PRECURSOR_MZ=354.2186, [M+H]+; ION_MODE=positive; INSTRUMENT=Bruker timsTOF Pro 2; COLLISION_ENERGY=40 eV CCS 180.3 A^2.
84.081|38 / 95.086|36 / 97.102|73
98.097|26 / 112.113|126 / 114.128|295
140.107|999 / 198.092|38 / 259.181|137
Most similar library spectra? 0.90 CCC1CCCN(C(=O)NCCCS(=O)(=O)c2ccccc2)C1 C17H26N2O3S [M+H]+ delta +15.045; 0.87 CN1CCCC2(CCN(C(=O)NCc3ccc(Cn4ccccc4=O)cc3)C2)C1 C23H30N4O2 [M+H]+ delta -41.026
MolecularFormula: C21H27N3O2
Formula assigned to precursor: C21H28N3O2+
Any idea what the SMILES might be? O=C(NCc1ccc(Cn2ccccc2=O)cc1)N1CCCCCCC1
